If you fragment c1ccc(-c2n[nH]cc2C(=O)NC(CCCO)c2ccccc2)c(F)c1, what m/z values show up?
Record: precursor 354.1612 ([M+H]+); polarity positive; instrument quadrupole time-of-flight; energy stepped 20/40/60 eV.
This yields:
**abundant (>30%)** 131.0860; 189.0467; 206.0730
**less abundant (5-30%)** 91.0546; 162.0359; 163.0673
**low abundance (<5%)** 115.0547; 116.0498; 116.0622; 122.0404; 129.0703; 133.0452; 134.0408
CCS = 178.6
